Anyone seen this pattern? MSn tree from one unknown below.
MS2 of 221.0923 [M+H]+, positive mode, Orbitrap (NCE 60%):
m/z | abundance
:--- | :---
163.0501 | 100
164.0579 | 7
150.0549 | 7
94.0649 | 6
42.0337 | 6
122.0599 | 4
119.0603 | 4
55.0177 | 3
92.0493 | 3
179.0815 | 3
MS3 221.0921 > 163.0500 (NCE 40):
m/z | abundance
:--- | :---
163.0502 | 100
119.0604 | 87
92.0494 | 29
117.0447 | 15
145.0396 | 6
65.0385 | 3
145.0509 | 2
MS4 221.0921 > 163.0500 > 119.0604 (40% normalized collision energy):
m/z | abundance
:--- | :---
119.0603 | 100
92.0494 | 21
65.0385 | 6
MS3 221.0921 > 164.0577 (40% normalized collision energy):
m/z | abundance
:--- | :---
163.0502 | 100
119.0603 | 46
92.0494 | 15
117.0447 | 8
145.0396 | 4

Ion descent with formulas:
C11H13N2O3+ -(C3H6O)-> C8H7N2O2+ -(CO2)-> C7H7N2+
C11H13N2O3+ -(C3H5O)-> C8H8N2O2+
Question: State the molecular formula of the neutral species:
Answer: C11H12N2O3
Question: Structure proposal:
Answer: CN1CCC(=O)Nc2cc(C(=O)O)ccc21
